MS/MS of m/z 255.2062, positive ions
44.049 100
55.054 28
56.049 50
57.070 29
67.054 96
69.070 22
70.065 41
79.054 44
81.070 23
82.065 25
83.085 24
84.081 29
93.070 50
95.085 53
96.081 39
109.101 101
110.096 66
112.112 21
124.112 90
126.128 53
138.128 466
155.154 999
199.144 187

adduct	[M+H]+
neutral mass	254.1994
formula	C14H26N2O2
precursor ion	C14H27N2O2+
smiles	CC(C)(C)OC(=O)N1CCC2(CCCNC2)CC1
instrument	Orbitrap ID-X
collision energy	60% (normalized)
